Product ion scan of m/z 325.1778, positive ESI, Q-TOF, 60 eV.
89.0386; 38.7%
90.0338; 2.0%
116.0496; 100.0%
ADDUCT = [M+H]+
FORMULA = C17H20N6O
PRECURSOR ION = C17H21N6O+
FRAGMENTS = 116.0496 C8H6N+; 89.0386 C7H5+
SMILES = N#Cc1ccc(Cn2cnc(NC(=O)NCCC3CCC3)n2)cc1
NAME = 1-{1-[(4-cyanophenyl)methyl]-1H-1,2,4-triazol-3-yl}-3-(2-cyclobutylethyl)urea
